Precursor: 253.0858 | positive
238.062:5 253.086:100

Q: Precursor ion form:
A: [M+H]+
Q: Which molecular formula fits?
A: C16H12O3
Q: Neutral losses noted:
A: CH3 (a methyl radical) to 238.062
Q: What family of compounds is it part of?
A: O-methylated flavonoids
Q: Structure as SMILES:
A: COc1cccc2oc(-c3ccccc3)cc(=O)c12
Q: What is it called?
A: 5-Methoxyflavone
Q: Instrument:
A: Orbitrap ID-X
Q: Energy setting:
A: NCE 20%
